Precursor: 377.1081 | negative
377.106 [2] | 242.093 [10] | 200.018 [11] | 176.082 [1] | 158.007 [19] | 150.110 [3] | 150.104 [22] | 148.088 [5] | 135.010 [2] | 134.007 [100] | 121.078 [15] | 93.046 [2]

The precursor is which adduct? [M-H]-. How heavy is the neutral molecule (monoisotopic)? 378.1150. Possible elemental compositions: C28H14N2 (-0.9 ppm), C20H18N4O2S (+0.9 ppm), C17H16F6N2O (-3.5 ppm), C13H20F5N2O3P (+5.8 ppm); 140 CHNOPSFCl formulas within 10 ppm. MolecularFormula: C20H18N4O2S. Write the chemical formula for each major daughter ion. 150.104 C8H12N3-, 134.007 C7H4NS-, 121.078 C7H9N2-. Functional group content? amide; benzene ring; piperidine; furan; imidazole; thiazole. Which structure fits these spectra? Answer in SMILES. c1cccc2sc(-c3ccc(C(=O)N4CCC(c5c[nH]cn5)CC4)o3)nc12. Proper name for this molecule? 2-{5-[4-(1H-imidazol-4-yl)piperidine-1-carbonyl]furan-2-yl}-1,3-benzothiazole. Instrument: Bruker timsTOF Pro 2. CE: 40 eV. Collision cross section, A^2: 202.9.
